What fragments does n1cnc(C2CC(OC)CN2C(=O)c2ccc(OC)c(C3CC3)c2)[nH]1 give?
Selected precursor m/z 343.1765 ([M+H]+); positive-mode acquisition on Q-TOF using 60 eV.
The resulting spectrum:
- strong (over 30%): 115.055 [C9H7+]; 175.076 [C11H11O2+]; 91.055 [C7H7+]; 132.057 [C7H6N3+]; 104.062 [C8H8+]; 131.050 [C9H7O+]
- medium (5 to 30%): 117.070 [C9H9+]; 103.055 [C8H7+]; 147.081 [C10H11O+]; 77.039 [C6H5+]; 78.047 [C6H6+]; 173.060 [C11H9O2+]; 128.063 [C10H8+]; 145.066 [C10H9O+]
- weak (up to 5%): 117.034 [C8H5O+]; 146.072
Ion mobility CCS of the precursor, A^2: 182.8
